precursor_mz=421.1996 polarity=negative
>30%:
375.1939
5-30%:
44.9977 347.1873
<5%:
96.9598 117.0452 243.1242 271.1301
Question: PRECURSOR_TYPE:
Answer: [M+HCOO]-
Question: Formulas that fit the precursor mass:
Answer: C21H24N6O (+0.6 ppm), C20H28F4O2 (-3.0 ppm), C17H32N2O5S (-4.8 ppm); 32 CHNOPSFCl formulas within 5 ppm
Question: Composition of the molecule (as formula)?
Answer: C21H24N6O
Question: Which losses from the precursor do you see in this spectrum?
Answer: CH2O2 (formic acid from the adduct) to 375.1939
Question: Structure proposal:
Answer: O=C(NCC1CCN(CCc2ccccc2)C1)c1ccc(-n2cnnn2)cc1
Question: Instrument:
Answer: Orbitrap ID-X
Question: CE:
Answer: NCE 20%
